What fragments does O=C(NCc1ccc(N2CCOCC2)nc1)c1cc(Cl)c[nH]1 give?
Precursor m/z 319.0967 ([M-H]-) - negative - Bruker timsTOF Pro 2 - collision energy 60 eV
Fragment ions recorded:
98.988 12 C4H2ClN-
99.997 100 C4H3ClN-
124.992 2 C5H2ClN2-
163.087 5 C9H11N2O-
Ion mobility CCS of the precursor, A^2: 186.2
